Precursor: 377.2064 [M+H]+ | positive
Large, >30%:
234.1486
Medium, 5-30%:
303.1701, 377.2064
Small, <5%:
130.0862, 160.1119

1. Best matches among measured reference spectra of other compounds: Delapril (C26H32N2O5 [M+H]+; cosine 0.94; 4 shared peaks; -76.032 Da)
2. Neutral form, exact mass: 376.1998
3. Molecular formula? C20H28N2O5
4. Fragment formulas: 303.1701 C17H23N2O3+; 234.1486 C14H20NO2+
5. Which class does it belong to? Carboxylic acids and derivatives / Amino acids, peptides, and analogues
6. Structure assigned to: enalapril
7. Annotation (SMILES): CCOC(=O)C(CCc1ccccc1)NC(C)C(=O)N1CCCC1C(=O)O
8. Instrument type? Orbitrap ID-X
9. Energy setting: 20% (normalized)
